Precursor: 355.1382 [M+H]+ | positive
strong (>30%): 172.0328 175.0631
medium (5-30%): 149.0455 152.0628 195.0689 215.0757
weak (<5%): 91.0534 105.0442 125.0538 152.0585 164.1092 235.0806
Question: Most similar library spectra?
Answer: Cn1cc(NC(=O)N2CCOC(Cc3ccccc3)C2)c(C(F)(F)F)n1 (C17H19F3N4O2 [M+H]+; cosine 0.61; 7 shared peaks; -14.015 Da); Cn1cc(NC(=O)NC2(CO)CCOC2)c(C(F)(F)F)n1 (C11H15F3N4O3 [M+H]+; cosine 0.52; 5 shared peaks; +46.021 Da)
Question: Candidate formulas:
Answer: C16H17F3N4O2 (+1.6 ppm), C8H21F3N6O4S (+3.4 ppm), C10H22N6O6S (-3.5 ppm), C14H16F6N4 (+8.5 ppm), C18H20F2O5 (+8.6 ppm); 86 CHNOPSFCl formulas within 10 ppm
Question: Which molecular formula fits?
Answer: C16H17F3N4O2
Question: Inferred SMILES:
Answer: Cn1cc(NC(=O)N2CCOCC2c2ccccc2)c(C(F)(F)F)n1
Question: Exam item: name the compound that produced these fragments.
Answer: N-[1-methyl-3-(trifluoromethyl)-1H-pyrazol-4-yl]-3-phenylmorpholine-4-carboxamide
Question: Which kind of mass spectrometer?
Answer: Bruker timsTOF Pro 2
Question: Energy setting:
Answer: 40 eV
Question: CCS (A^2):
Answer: 174.1
